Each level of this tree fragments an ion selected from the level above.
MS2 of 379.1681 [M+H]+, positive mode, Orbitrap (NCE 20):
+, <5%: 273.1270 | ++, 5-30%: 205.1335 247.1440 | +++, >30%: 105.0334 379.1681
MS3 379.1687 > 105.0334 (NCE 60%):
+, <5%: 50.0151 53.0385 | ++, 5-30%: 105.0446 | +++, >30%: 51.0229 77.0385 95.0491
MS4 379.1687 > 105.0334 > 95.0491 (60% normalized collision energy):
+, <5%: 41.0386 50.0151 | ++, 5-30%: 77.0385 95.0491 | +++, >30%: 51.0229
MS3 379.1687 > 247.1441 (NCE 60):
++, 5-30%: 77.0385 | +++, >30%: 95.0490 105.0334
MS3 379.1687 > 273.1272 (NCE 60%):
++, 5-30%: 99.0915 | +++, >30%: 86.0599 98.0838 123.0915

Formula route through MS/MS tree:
C19H27N2O4S+ -(C12H22N2O3S)-> C7H5O+
C19H27N2O4S+ -(C5H8O2S)-> C14H19N2O2+
C19H27N2O4S+ -(C7H6O)-> C12H21N2O3S+
- MolecularFormula: C19H26N2O4S
- Top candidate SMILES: O=C(CS(=O)(=O)C1CCCC1)N1CCCN(C(=O)c2ccccc2)CC1
